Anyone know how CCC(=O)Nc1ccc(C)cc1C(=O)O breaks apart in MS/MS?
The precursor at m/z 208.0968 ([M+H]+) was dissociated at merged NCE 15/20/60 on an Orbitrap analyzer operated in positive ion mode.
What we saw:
57.0334; 7 "C3H5O+" / 77.0382; 2 "C6H5+" / 79.0539; 24 "C6H7+" / 95.0488; 9 "C6H7O+" / 106.0648; 34 "C7H8N+" / 134.0599; 100 "C8H8NO+" / 152.0706; 16 "C8H10NO2+" / 190.0863; 12 "C11H12NO2+"
